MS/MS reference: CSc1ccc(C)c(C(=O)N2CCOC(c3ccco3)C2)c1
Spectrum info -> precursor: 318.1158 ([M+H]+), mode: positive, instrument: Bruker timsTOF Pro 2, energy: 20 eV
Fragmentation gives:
m/z: 137.042; int: 4; id: C8H9S+
m/z: 163.058; int: 5
m/z: 165.037; int: 100; id: C9H9OS+
m/z: 203.091; int: 2
m/z: 209.063; int: 2; id: C11H13O2S+
m/z: 231.084; int: 28
m/z: 250.090; int: 8; id: C13H16NO2S+
m/z: 318.116; int: 12; id: C17H20NO3S+
